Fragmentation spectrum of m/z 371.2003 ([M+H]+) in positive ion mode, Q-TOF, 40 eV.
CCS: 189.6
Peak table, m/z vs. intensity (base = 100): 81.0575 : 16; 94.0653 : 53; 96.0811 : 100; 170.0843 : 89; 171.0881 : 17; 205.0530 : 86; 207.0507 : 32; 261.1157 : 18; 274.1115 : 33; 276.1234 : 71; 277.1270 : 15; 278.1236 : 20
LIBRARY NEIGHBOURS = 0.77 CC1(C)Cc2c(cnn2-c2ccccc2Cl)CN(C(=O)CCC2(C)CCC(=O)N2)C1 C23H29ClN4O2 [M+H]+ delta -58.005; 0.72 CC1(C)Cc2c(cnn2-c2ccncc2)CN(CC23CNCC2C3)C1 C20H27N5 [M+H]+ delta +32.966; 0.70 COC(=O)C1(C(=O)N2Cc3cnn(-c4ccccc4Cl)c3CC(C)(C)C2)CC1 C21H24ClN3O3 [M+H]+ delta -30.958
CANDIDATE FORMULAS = C18H27F5O2 (-0.3 ppm), C21H27ClN4 (+1.6 ppm), C19H26N6S (-2.5 ppm), C14H30N2O9 (-5.7 ppm); 60 CHNOPSFCl formulas within 10 ppm
FORMULA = C21H27ClN4
GROUPS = secondary amine, tertiary amine, benzene ring, piperidine, pyrrolidine, pyrazole, aryl chloride
SMILES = CC1(C)Cc2c(cnn2-c2ccccc2Cl)CN(CC23CNCC2C3)C1
